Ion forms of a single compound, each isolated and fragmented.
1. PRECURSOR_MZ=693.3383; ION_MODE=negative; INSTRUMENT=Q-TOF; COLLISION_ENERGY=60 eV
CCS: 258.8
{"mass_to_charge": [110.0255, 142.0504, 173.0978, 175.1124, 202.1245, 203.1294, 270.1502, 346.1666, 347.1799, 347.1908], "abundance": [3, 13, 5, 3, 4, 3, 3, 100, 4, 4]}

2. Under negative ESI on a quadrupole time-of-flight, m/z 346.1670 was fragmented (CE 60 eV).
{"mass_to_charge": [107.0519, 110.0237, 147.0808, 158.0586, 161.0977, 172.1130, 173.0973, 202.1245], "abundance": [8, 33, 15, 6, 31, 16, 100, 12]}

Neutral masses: 347.1728 from 693.3383 as [2M-H]-, 347.1743 from 346.1670 as [M-H]-.
1. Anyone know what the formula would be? C19H25NO5
2. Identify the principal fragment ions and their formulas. from the [2M-H]- precursor, 346.1666 C19H24NO5-; 202.1245 C13H16NO-; 175.1124 C12H15O-; 173.0978 C12H13O-; 142.0504 C6H8NO3-
3. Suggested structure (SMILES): COc1ccc(C)cc1C1(CNC(=O)C2CC2C(=O)O)CCOCC1
